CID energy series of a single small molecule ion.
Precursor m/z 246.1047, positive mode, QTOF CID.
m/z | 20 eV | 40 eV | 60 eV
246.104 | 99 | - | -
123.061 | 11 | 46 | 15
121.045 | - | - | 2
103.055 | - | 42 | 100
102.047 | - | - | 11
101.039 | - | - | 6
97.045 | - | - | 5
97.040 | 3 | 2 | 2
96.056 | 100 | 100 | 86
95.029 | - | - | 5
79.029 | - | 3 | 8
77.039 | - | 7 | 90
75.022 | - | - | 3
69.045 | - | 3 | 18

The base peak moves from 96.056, C4H6N3+, at the lowest energy to 103.055, C8H7+, at the highest.
adduct: [M+H]+
formula: C13H12FN3O
smiles: CC(C(=O)Nc1cnccn1)c1ccccc1F
